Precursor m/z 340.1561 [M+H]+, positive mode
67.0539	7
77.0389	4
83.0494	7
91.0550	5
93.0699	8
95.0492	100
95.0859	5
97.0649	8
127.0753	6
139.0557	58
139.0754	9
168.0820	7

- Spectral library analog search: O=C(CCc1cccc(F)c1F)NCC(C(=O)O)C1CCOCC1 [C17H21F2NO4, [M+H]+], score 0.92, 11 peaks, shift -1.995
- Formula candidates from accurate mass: C17H22FNO5 (+1.8 ppm), C15H24F3NO2S (+2.5 ppm), C12H25N3O6S (+7.1 ppm); 45 CHNOPSFCl formulas within 10 ppm
- What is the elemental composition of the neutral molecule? C17H22FNO5
- Note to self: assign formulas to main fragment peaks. 168.0820 C9H11FNO+; 139.0754 C8H11O2+; 139.0557 C8H8FO+; 97.0649 C6H9O+; 95.0492 C6H7O+; 93.0699 C7H9+; 83.0494 C5H7O+; 67.0539 C5H7+
- Groups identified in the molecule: carboxylic acid; amide; methoxy; benzene ring; aryl fluoride
- Structure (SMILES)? COc1ccc(CC(=O)NCC(C(=O)O)C2CCOCC2)cc1F
- Which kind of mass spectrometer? Bruker timsTOF Pro 2
- Collision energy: 40 eV
- Collision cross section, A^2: 176.8
